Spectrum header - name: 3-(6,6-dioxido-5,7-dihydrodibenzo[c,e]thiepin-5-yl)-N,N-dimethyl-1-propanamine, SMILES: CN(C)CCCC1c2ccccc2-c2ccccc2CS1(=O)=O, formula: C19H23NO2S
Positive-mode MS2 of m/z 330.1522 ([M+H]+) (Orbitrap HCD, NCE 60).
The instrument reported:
strong (>30%): 58.0651 [C3H8N+] 179.0855 [C14H11+] 250.1590 [C18H20N+]
medium (5-30%): 44.0495 [C2H6N+] 71.0490 84.0807 [C5H10N+] 165.0699 [C13H9+] 166.0777 [C13H10+] 178.0778 [C14H10+] 185.0420 [C12H9S+] 191.0855 [C15H11+] 203.0856 204.0934 [C16H12+] 205.1013 [C16H13+] 215.0526 [C13H11OS+] 219.1169 [C17H15+]
